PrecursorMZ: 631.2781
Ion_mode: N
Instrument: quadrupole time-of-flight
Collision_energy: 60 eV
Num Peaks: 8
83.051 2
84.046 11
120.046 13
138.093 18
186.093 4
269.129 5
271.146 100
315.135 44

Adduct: [2M-H]-
Formula: C17H20N2O4
Precursor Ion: C34H39N4O8-
Smiles: OC(=O)c1cccc(C(=O)N2CCC(NC(=O)C3CC3)CC2)c1
